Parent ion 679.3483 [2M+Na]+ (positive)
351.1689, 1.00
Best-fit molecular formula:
C19H24N2O3
Main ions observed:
351.1689 C19H24N2NaO3+
Total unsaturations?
9
Which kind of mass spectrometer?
Bruker timsTOF Pro 2
Energy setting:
stepped 20/40/60 eV
CCS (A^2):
254.6
